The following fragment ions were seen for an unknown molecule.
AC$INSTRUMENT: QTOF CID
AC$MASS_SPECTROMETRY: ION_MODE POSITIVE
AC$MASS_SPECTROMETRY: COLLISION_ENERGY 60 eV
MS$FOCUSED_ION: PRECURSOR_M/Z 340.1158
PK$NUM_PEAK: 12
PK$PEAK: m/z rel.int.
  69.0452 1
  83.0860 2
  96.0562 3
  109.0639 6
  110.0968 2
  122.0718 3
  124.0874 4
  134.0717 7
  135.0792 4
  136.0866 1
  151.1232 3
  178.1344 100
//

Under [M+H]+, neutral M equals 340.1158 - 1.0073 = 339.1085 Da.
Even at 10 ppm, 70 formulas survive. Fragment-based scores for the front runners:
C12H14FN7O4 -1.8 ppm, 100%
C13H15F2N7S +2.2 ppm, 100%
C15H21N3O2S2 +3.0 ppm, 100%
C14H17N3O7 +5.5 ppm, 100%
C15H21N3O2S2 and C14H17N3O7 tie on the fragments. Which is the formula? C15H21N3O2S2 (+3.0 ppm, RDBE 7).
Fragment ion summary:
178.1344 C10H16N3+, loss of C5H6O2S2
151.1232 C9H15N2+, loss of C6H7NO2S2
134.0717 C7H8N3+, loss of C8H14O2S2
124.0874 C6H10N3+, loss of C9H12O2S2
It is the C15H21N3O2S2 compound drawn as Cc1csc(S(=O)(=O)Nc2cc(C3CCCCC3)nn2C)c1.
